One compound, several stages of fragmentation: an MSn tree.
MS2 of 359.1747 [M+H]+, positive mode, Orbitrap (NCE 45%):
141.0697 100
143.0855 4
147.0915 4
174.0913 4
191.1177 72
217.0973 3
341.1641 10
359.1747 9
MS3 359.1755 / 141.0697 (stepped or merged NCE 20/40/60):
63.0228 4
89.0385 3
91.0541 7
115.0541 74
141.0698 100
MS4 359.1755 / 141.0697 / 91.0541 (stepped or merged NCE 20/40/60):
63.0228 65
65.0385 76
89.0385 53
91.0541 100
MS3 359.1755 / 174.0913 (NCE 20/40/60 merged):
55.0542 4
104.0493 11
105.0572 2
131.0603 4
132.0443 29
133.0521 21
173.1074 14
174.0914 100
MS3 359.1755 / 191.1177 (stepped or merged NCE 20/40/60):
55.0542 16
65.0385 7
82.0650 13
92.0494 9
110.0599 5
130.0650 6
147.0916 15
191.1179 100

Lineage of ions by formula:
C23H23N2O2+, minus C12H14N2O2 gives C11H9+, minus C4H2 gives C7H7+
C23H23N2O2+, minus C12H11NO gives C11H12NO+
C23H23N2O2+, minus C12H8O gives C11H15N2O+
FORMULA	C23H22N2O2
SMILES	O=C(Cc1cccc2ccccc12)Nc1cccc(N2CCCCC2=O)c1
